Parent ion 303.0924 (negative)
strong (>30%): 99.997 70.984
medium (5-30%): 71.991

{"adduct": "[M-H]-", "formula": "C14H16N4O2S", "fragments": "99.997 C2H2N3S-", "groups": "methoxy, urea, benzene ring", "smiles": "O(C)c1ccc(C(NC(=O)Nc2cnns2)C2CC2)cc1", "instrument": "Bruker timsTOF Pro 2", "collision_energy": "40 eV", "ccs": "175.4"}
